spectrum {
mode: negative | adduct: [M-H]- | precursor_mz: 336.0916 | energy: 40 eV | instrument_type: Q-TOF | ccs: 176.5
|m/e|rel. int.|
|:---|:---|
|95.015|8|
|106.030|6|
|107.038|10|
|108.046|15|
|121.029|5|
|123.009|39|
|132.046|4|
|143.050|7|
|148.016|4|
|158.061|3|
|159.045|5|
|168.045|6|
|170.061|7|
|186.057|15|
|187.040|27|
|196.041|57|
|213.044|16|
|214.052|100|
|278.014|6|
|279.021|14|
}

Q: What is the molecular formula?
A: C16H19NO5S
Q: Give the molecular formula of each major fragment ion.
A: 279.021 C12H9NO5S-, 278.014 C12H8NO5S-, 108.046 C6H6NO-, 107.038 C6H5NO-, 106.030 C6H4NO-
Q: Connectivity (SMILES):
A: O=S(=O)(Nc1cccc(O)c1)c1cc(OCC)ccc1OCC
Q: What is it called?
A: 2,5-diethoxy-N-(3-hydroxyphenyl)benzene-1-sulfonamide
